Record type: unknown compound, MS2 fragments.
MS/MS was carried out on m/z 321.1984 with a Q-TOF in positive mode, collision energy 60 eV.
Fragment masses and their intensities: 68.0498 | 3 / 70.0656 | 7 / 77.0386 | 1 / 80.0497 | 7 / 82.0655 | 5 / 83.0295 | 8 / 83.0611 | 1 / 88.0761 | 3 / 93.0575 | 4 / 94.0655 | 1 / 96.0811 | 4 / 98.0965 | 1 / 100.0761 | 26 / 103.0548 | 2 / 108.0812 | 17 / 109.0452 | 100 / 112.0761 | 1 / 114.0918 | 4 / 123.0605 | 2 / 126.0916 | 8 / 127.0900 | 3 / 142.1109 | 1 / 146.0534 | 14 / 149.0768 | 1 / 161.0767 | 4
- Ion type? [M+H]+
- Monoisotopic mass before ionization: 320.1900
- Which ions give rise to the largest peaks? 109.0452 C7H6F+, 108.0812 C7H10N+, 100.0761 C5H10NO+
- Identify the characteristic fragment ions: 109.0452 = fluorobenzyl, 70.0656 = pyrrolinium (proline/pyrrolidine immonium)
- Determine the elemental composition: C18H25FN2O2
- Deduced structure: CC(CC(=O)N1CC(N2CCC(O)C2)C1)Cc1cccc(F)c1
